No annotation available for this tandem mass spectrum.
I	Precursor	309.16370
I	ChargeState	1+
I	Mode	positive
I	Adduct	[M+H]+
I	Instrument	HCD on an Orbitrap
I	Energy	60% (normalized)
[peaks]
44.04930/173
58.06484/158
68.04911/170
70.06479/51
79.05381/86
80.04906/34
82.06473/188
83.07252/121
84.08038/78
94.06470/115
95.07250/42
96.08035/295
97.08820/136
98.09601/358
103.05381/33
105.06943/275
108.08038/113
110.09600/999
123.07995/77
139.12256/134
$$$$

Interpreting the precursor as [M+H]+ gives M = 309.16370 - 1.0073, i.e. 308.1564 Da.
Elemental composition C16H24N2O2S (+1.9 ppm, RDBE 6), picked from 15 formulas within 5 ppm.
Here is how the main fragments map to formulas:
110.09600 C7H12N+, loss of C9H13NO2S
105.06943 C8H9+, loss of C8H16N2O2S
98.09601 C6H12N+, loss of C10H13NO2S
96.08035 C6H10N+, loss of C10H15NO2S
82.06473 C5H8N+, loss of C11H17NO2S
68.04911 C4H6N+, loss of C12H19NO2S
44.04930 C2H6N+, loss of C14H19NO2S
Product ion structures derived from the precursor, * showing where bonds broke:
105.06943 *c1ccc(C)cc1C
98.09601 *C1CCN(C)CC1*
96.08035 *C1CCN(C)CC1*
Formula C16H24N2O2S - structure Cc1ccc(S(=O)(=O)N2CC3CCN(C)CC3C2)c(C)c1.
